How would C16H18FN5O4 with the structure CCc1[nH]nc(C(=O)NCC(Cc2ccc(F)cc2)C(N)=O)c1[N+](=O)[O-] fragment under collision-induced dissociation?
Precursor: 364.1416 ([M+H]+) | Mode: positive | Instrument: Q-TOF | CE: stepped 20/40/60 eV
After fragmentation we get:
109.046,17 = C7H6F+
115.055,40
133.046,19 = C9H6F+
135.061,100 = C9H8F+
163.056,52 = C10H8FO+
168.041,12
185.067,36 = C6H9N4O3+
347.116,32 = C16H16FN4O4+
